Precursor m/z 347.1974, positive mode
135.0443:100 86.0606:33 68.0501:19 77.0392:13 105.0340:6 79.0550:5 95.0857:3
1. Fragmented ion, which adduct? [M+H]+
2. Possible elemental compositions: C16H27FN2O5 (-0.8 ppm), C19H26N2O4 (+2.5 ppm), C13H27N6O3P (+5.5 ppm); 39 CHNOPSFCl formulas within 10 ppm
3. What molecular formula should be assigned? C19H26N2O4
4. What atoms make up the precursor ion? C19H27N2O4+
5. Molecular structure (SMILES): c1(C2(CNC(=O)C3CC(O)CN3)CCCCC2)ccc2c(c1)OCO2
6. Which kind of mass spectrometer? Bruker timsTOF Pro 2
7. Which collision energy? 60 eV
8. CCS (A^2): 186.1
